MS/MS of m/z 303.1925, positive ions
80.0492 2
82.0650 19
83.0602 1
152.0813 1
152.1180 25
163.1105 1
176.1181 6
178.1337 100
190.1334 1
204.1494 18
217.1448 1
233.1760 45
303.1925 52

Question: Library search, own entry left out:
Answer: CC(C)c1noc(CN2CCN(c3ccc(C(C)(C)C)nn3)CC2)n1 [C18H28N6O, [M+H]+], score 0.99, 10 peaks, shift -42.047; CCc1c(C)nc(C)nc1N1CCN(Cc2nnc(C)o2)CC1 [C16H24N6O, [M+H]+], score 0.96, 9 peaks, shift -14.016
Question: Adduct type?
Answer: [M+H]+
Question: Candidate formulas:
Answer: C15H30N2S2 (+0.6 ppm), C15H22N6O (-0.9 ppm), C17H25F3O (-1.7 ppm), C12H23FN6O2 (-4.7 ppm); 8 CHNOPSFCl formulas within 5 ppm
Question: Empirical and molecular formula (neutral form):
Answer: C15H22N6O
Question: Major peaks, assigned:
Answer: 233.1760 C13H21N4+, 204.1494 C12H18N3+, 178.1337 C10H16N3+, 152.1180 C8H14N3+, 82.0650 C5H8N+
Question: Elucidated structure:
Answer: CC(C)(C)c1ccc(N2CCN(Cc3ncon3)CC2)nn1
Question: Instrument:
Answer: Orbitrap ID-X
Question: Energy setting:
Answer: NCE 30%
